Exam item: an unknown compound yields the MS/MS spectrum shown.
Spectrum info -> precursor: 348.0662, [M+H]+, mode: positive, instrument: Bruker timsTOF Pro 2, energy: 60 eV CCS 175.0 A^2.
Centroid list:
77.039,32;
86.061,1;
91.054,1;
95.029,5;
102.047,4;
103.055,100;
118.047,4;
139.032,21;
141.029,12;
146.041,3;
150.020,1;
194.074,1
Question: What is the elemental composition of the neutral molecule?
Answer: C14H18ClNO5S
Question: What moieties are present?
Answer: carboxylic acid, amide, benzene ring, aryl chloride
Question: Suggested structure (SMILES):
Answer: CC(c1ccc(Cl)cc1)N(C)C(=O)CS(=O)(=O)C(C)C(=O)O
